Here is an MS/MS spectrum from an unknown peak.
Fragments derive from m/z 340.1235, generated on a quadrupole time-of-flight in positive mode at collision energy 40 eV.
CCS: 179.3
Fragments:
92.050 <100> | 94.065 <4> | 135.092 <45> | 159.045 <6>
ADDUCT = [M+H]+
FORMULA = C17H17N5OS
SMILES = CN(Cc1cccnc1)Cc1nnc(C(=O)Nc2ccccc2)s1
